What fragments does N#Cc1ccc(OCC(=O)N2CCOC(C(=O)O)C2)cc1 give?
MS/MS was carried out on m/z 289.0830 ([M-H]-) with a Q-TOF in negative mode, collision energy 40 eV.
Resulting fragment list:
118.0300:999 130.0513:69 143.0615:63 116.0501:20
CCS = 164.1
